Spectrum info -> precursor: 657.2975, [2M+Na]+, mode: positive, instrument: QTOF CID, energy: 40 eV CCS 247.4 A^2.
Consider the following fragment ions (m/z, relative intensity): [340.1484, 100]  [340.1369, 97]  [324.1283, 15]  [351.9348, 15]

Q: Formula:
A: C17H20FN3O2
